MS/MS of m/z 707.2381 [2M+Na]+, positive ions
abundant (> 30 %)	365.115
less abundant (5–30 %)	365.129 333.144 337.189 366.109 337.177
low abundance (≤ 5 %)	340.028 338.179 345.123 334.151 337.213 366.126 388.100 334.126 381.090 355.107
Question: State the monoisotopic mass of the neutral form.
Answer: 342.1249
Question: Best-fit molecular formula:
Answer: C15H22N2O5S
Question: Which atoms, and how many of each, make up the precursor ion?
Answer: C30H44N4NaO10S2+
Question: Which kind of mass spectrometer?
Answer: Bruker timsTOF Pro 2
Question: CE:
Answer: 20 eV
Question: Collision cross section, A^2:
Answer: 249.5
